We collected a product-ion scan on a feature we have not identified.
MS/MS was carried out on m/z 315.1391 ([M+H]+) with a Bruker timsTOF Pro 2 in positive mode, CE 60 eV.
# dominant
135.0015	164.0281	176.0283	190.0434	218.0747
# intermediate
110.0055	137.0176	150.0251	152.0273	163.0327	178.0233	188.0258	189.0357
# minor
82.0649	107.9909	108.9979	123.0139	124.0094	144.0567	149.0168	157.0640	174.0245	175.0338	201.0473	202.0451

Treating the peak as [M+H]+ leaves a neutral of 315.1391 - 1.0073 = 314.1318 Da.
44 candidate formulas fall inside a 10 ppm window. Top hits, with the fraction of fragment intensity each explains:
C10H21F2N4O3P -0.4 ppm, 97%
C15H18N6S +1.5 ppm, 97%
C12H19FN6OS -2.2 ppm, 97%
C14H20ClFN4O +2.7 ppm, 93%
C12H16F2N6O2 +4.9 ppm, 95%
Fragment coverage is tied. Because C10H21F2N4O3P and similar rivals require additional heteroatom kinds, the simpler C15H18N6S is chosen (+1.5 ppm; RDBE 10).
Fragment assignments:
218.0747 C11H12N3S+, loss of C4H7N3
190.0434 C9H8N3S+, loss of C6H11N3
176.0283 C8H6N3S+, loss of C7H13N3
164.0281 C7H6N3S+, loss of C8H13N3
135.0015 C6H3N2S+, loss of C9H16N4
Fragment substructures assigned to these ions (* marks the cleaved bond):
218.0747 *CC1CCCN1c1ncnc2sccc12
190.0434 *CCCN(*)c1ncnc2sccc12
176.0283 *CCN(*)c1ncnc2sccc12
164.0281 *CN(*)c1ncnc2sccc12
Correct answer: Cc1nc(C)n(CC2CCCN2c2ncnc3sccc23)n1 with formula C15H18N6S
Closely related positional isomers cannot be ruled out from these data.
